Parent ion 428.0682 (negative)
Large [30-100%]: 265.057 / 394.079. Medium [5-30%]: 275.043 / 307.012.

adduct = [M-H]-
formula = C19H19N5OS3
smiles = CSc1nc(NNC(=S)NC(=O)c2ccccc2)c2c3c(sc2n1)CCCC3
instrument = Orbitrap ID-X
collision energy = NCE 30
